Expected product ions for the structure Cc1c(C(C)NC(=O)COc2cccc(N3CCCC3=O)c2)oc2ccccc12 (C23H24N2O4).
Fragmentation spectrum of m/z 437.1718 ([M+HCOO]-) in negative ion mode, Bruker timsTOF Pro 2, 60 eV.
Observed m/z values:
# m/e,INTENSITY
176.072,999
171.046,94
132.043,60
134.061,51
133.063,47
175.083,28
175.088,25
CCS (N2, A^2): 199.6
